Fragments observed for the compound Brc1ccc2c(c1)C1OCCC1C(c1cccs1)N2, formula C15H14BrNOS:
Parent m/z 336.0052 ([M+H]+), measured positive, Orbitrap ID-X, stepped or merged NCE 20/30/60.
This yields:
58.9948 13
91.0540 5
97.0104 52
103.0540 15
111.0260 8
135.0260 8
137.0415 100
183.9753 8
207.9753 5
220.9833 16
224.0525 4
226.0681 6
233.9909 9
238.0682 6
239.0757 11
252.0011 60
257.0862 11
289.9631 6
317.9941 9
336.0031 28
